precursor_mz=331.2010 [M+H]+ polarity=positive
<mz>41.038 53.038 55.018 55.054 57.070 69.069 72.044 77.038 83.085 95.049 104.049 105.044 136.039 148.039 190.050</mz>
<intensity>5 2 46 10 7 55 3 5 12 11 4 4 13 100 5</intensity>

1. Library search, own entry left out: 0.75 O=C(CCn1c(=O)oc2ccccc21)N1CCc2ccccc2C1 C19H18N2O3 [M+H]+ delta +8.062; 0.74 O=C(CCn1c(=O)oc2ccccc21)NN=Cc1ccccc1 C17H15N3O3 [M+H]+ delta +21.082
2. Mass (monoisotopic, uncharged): 330.1943
3. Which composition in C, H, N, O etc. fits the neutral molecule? C19H26N2O3
4. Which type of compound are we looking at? Benzoxazoles / Benzoxazolones
5. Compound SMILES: CC1CC(NC(=O)CCn2c(=O)oc3ccccc32)CC(C)(C)C1
6. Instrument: Orbitrap ID-X
7. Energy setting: NCE 60
